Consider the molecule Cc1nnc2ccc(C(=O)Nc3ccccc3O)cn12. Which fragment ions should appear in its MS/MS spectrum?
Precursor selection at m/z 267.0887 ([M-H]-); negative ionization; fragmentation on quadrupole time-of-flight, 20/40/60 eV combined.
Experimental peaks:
mz	abundance	Ion
91.0307	0.12
132.0572	0.14	C7H6N3-
134.0251	1.00	C7H4NO2-
208.0505	0.02
249.0784	0.10	C14H9N4O-
267.0892	0.67	C14H11N4O2-
CCS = 162.2
